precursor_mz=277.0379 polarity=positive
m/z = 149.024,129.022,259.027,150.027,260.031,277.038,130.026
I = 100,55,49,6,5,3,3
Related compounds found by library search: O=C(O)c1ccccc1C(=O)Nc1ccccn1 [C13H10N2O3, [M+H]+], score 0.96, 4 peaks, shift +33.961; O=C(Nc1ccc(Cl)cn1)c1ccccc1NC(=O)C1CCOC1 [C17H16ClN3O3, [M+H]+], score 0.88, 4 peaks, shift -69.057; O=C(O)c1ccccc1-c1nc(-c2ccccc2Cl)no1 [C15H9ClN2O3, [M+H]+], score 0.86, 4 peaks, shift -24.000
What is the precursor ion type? [M+H]+
Deduce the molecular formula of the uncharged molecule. C13H9ClN2O3
Formula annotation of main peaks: 259.027 C13H8ClN2O2+, 149.024 C8H5O3+, 129.022 C5H6ClN2+
Can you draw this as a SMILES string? O=C(O)c1ccccc1C(=O)Nc1ccc(Cl)cn1
Instrument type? Bruker timsTOF Pro 2
Which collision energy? 20 eV
Collision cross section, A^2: 154.7
